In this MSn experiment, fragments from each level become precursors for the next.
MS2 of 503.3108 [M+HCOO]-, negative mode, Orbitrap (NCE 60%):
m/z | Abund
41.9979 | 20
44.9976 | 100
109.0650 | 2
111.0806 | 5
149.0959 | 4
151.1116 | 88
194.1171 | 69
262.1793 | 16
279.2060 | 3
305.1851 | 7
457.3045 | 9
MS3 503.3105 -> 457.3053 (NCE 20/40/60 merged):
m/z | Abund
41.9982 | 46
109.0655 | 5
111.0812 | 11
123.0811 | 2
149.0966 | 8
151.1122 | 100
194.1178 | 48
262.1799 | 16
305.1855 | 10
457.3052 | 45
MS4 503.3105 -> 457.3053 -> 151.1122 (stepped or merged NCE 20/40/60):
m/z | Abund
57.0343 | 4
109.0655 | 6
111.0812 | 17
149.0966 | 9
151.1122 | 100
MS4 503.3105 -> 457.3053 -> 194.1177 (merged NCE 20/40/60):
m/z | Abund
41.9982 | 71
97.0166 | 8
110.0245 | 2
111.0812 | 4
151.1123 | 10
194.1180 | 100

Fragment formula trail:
C28H43N2O6- -(CH2O2)-> C27H41N2O4- -(C17H26N2O3)-> C10H15O-
C28H43N2O6- -(CH2O2)-> C27H41N2O4- -(C16H25NO2)-> C11H16NO2-
{"formula": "C27H42N2O4", "smiles": "CC12CCC(C(=O)NCCCCCNC(=O)C34CCC(C)(C(=O)C3)C4(C)C)(CC1=O)C2(C)C"}
